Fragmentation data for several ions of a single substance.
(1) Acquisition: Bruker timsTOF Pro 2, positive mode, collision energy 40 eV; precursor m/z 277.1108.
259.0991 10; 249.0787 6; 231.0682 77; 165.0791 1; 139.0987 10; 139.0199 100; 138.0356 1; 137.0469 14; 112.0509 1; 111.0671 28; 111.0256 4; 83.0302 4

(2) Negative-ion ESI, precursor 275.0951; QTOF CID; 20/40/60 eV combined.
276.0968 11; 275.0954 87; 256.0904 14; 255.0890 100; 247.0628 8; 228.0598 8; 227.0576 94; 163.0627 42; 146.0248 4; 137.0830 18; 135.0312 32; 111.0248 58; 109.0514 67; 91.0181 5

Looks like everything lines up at 276.1035 from 277.1108 as [M+H]+; 276.1024 from 275.0951 as [M-H]- neutral.
1. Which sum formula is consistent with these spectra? C13H13FN4O2
2. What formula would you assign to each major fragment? from the [M+H]+ precursor, 259.0991 C13H12FN4O+; 249.0787 C11H10FN4O2+; 231.0682 C11H8FN4O+; 139.0199 C7H4FO2+; 83.0302 C5H4F+
3. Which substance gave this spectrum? N-(5-cyclobutyl-1H-1,2,4-triazol-3-yl)-2-fluoro-4-hydroxybenzamide
4. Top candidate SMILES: O=C(Nc1n[nH]c(C2CCC2)n1)c1ccc(O)cc1F
